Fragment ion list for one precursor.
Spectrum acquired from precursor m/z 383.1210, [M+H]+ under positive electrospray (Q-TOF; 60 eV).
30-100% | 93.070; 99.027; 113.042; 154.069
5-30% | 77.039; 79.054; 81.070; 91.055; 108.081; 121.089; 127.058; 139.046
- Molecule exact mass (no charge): 382.1133
- Ion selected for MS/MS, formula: C16H23N4O3S2+
- Interpreted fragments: 154.069 C8H12NS+; 139.046 C7H9NS+
- The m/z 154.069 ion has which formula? C8H12NS+
- Proposed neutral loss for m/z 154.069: C8H11N3O3S
- What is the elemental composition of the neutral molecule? C16H22N4O3S2
- What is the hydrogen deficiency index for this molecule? 8
- Groups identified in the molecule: sulfonamide; thiazole; pyrimidine
- SMILES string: CS(=O)(=O)N1CCc2c(ncn(Cc3nc(C(C)(C)C)cs3)c2=O)C1
